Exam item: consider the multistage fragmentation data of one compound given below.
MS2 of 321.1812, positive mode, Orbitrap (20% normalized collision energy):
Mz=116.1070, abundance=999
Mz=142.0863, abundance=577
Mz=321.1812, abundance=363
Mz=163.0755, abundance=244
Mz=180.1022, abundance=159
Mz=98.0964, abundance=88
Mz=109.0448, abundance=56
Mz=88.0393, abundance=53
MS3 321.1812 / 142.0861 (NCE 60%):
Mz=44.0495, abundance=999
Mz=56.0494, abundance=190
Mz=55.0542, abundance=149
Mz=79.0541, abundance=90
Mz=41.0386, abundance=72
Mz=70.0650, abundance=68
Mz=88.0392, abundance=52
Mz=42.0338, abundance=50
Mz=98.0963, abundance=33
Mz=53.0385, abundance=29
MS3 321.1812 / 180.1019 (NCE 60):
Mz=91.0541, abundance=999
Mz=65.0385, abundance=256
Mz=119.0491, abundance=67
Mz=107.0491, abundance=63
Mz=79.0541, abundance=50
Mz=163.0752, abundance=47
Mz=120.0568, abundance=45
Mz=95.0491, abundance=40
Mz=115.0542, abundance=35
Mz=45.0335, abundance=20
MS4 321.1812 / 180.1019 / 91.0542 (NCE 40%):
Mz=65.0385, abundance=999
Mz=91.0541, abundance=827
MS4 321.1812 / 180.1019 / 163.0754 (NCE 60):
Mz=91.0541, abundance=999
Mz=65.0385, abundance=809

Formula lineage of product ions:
C17H25N2O4+, minus C10H13NO2 gives C7H12NO2+
C17H25N2O4+, minus C7H11NO2 gives C10H14NO2+, minus C3H7NO2 gives C7H7+
C17H25N2O4+, minus C7H11NO2 gives C10H14NO2+, minus H3N gives C10H11O2+
- Adduct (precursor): [M+H]+
- Anyone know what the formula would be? C17H24N2O4
- In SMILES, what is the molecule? O=C(NCCc1ccc2c(c1)OCCO2)N1CCCC(CO)C1
